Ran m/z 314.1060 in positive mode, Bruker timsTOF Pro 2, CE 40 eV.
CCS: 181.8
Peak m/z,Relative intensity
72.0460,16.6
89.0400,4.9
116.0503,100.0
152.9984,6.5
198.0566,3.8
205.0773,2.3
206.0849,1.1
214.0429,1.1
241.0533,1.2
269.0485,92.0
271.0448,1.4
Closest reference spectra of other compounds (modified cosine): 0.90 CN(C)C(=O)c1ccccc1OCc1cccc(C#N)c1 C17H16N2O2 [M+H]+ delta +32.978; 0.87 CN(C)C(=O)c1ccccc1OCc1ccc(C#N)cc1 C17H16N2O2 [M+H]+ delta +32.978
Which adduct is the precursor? [M+H]+
Chemical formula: C17H16ClN3O
Peak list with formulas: 269.0485 C15H10ClN2O+, 152.9984 C7H4ClNO+, 116.0503 C8H6N+, 89.0400 C7H5+, 72.0460 C3H6NO+
Structure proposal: CN(C)C(=O)c1ccc(NCc2ccc(C#N)cc2)cc1Cl
